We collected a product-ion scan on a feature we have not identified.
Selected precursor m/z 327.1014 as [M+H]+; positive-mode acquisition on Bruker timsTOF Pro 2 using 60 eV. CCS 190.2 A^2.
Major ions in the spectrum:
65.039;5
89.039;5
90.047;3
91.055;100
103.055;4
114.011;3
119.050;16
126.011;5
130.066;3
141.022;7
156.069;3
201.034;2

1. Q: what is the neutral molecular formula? C17H15ClN4O
2. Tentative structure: O=C(NCc1ccc(Cl)cn1)c1cccc(Cn2ccnc2)c1
